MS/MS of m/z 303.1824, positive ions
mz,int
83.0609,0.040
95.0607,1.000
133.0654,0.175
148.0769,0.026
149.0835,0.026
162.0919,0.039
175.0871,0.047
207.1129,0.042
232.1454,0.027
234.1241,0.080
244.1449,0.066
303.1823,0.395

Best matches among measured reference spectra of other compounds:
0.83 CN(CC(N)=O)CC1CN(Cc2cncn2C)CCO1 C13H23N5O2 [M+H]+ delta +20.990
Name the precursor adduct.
[M+H]+
What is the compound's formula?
C16H22N4O2
Predicted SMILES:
CC(=O)NCc1ccc(C2CCCN2Cc2cncn2C)o1
Which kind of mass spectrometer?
Bruker timsTOF Pro 2
Energy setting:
stepped 20/40/60 eV
CCS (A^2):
164.7
